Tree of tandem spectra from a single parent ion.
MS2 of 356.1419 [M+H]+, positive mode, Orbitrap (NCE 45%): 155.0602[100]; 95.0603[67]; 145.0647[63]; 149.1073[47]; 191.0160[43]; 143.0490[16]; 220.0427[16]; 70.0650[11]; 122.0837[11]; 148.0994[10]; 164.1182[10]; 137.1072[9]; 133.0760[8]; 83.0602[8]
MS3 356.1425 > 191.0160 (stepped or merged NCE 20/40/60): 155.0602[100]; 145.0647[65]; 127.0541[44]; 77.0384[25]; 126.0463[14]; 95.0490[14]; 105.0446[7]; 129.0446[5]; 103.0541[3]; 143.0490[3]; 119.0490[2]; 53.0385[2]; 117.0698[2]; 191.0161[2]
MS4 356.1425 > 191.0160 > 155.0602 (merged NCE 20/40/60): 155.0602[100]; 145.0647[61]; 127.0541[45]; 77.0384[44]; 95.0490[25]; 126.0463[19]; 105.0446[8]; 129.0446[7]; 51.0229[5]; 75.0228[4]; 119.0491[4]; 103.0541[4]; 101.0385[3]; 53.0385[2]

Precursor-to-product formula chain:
C19H22N3O2S+ -(C9H15N3)-> C10H7O2S+
{"formula": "C19H21N3O2S", "smiles": "n1cc(C2CCCN(S(=O)(=O)c3cccc4ccccc34)C2)cn1C"}
